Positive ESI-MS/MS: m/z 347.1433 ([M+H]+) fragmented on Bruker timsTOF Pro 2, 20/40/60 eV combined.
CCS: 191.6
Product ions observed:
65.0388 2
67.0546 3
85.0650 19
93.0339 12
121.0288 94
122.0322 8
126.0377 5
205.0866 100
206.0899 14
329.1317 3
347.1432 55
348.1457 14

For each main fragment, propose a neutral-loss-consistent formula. 205.0866 C12H13O3+; 121.0288 C7H5O2+; 85.0650 C5H9O+. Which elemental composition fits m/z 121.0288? C7H5O2+. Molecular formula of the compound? C18H22N2O3S. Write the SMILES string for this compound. Cc1nc(CCNC(=O)c2ccc(OCC3CCCO3)cc2)cs1.
